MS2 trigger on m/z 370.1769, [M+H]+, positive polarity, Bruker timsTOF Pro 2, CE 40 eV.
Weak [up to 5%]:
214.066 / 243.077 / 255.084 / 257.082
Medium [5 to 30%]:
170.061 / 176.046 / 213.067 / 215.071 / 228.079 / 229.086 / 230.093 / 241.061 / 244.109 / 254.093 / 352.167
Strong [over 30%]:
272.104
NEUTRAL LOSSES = H2O (water) to 352.167
FORMULA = C20H23N3O4
RDBE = 11
SMILES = Cc1cc(-c2cc(C(=O)NC3CCCCC3O)c3c(C)noc3n2)c(C)o1
